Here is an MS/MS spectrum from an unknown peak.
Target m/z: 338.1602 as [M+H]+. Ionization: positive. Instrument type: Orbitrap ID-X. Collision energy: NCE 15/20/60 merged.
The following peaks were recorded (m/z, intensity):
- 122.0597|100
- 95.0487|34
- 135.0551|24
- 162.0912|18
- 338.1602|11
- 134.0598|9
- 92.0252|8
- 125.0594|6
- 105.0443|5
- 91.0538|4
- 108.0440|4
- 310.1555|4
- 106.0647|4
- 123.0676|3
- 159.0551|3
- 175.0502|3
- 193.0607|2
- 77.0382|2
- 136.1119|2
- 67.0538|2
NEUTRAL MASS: 337.1539
PRECURSOR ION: C18H20N5O2+
FRAGMENTS: 162.0912 C10H12NO+, 134.0598 C8H8NO+, 106.0647 C7H8N+, 95.0487 C6H7O+, 91.0538 C7H7+
DIAGNOSTIC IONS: 77.0382 = phenyl
FORMULA: C18H19N5O2
RDBE: 12
GROUPS: amide; methoxy; benzene ring
SMILES: CCN(C(=O)c1nnn(-c2ccc(OC)cc2)n1)c1ccccc1C
